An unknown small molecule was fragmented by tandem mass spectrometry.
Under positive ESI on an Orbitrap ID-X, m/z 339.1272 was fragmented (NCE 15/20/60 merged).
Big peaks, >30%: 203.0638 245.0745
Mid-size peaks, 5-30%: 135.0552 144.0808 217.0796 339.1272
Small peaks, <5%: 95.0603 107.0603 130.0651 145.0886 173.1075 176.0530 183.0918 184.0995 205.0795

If [M+H]+ is correct, the neutral compound is 339.1272 - 1.0073 = 338.1199 Da.
The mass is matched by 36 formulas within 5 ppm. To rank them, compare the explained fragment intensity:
C18H18N4OS -0.6 ppm, 100%
C15H19FN4O2S -4.0 ppm, 100%
C17H20ClFN2O2 +0.6 ppm, 99%
C10H14N10O4 -0.1 ppm, 96%
Candidate C18H18N4OS preferred (-0.6 ppm, RDBE 12); candidates such as C15H19FN4O2S achieve the same coverage only with more heteroatom kinds.
My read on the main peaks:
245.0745 C13H13N2OS+, loss of C5H6N2
217.0796 C12H13N2S+, loss of C6H6N2O
205.0795 C11H13N2S+, loss of C7H6N2O
203.0638 C11H11N2S+, loss of C7H8N2O
135.0552 C7H7N2O+, loss of C11H12N2S
107.0603 C6H7N2+, loss of C12H12N2OS
The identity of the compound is Cc1nc(SCC(=O)Nc2ccccn2)n(-c2ccccc2)c1C, formula C18H18N4OS.
